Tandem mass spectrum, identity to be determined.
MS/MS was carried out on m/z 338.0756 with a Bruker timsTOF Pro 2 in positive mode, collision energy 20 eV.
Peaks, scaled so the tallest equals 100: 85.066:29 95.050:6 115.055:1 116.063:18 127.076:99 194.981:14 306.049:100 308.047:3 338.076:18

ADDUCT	[M+H]+
PRECURSOR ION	C16H21BrNO2+
FRAGMENTS	306.049 C15H17BrNO+, 194.981 C9H8Br+, 127.076 C7H11O2+, 116.063 C9H8+, 85.066 C5H9O+
NEUTRAL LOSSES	CH4O (methanol) to 306.049
FORMULA	C16H20BrNO2
SMILES	COCCC1(C(=O)NC2CC2c2ccccc2Br)CC1
NAME	N-[(1R,2S)-2-(2-bromophenyl)cyclopropyl]-1-(2-methoxyethyl)cyclopropane-1-carboxamide
